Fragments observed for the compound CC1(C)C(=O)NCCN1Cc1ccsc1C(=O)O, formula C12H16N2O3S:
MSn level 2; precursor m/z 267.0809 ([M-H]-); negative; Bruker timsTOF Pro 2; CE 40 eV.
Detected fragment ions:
# large (> 30 %)
82.9960	86.0615	223.0915
# medium (5–30 %)
84.0453	111.0146	124.0658	152.0536	164.0171
